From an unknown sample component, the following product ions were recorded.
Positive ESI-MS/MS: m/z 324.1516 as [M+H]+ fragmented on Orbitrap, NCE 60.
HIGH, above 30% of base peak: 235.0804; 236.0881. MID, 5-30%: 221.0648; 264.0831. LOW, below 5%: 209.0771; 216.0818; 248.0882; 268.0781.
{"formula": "C19H18FN3O", "name": "Rucaparib", "smiles": "CNCc1ccc(-c2[nH]c3cc(F)cc4c3c2CCNC4=O)cc1"}
